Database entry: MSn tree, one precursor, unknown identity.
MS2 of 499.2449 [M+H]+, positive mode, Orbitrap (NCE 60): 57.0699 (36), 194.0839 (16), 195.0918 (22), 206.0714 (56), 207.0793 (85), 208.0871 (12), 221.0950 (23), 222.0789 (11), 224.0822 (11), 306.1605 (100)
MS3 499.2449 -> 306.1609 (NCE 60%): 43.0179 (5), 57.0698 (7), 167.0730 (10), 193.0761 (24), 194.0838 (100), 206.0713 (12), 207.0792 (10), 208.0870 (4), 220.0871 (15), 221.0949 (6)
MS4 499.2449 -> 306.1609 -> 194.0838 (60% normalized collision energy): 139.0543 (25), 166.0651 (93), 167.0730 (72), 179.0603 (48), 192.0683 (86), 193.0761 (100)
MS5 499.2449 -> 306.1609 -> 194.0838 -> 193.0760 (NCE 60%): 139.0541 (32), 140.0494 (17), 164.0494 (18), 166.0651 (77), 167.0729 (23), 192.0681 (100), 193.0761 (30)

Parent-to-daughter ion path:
C28H31N6O3+ -(C9H11N3O2)-> C19H20N3O+ -(C6H10NO)-> C13H10N2+ -(H)-> C13H9N2+
1. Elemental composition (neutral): C28H30N6O3
2. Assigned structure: O=C1C(NC(=O)Nc2cccc(NC)c2)N=C(c2ccccn2)c2ccccc2N1CC(=O)C(C)(C)C
3. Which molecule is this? Sograzepide
